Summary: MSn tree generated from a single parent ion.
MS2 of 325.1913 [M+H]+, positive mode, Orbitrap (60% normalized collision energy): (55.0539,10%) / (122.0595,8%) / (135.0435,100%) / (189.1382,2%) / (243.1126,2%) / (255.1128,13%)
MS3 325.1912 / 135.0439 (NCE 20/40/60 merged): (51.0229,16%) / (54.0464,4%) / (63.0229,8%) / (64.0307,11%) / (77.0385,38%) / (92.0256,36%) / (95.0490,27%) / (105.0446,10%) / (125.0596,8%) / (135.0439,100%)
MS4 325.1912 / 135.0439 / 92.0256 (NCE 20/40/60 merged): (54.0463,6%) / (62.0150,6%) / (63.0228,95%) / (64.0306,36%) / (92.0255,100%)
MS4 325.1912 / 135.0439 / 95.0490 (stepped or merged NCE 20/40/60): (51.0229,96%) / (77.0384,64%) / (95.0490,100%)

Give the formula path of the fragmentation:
C20H25N2O2+, minus C12H18N2 gives C8H7O2+, minus C2H3O gives C6H4O+
C20H25N2O2+, minus C12H18N2 gives C8H7O2+, minus C2O gives C6H7O+
Q: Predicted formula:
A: C20H24N2O2
Q: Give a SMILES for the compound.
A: COc1ccc(C(=O)Nc2ccc(N3CCCCC3C)cc2)cc1
